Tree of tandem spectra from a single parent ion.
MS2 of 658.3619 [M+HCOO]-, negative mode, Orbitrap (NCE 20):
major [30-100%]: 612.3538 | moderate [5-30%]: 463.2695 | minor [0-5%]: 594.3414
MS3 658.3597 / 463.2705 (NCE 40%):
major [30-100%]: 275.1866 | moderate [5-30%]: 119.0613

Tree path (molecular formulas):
C37H48N5O6-, minus C10H13NO3 gives C27H35N4O3-
Proposed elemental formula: C36H47N5O4
Structural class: Carboxylic acids and derivatives / Amino acids, peptides, and analogues
Propose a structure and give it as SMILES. c1ccccc1CC(CC(O)CN1CCN(Cc2cccnc2)CC1C(=O)NC(C)(C)C)C(=O)NC1c2ccccc2CC1O
Compound: indinavir
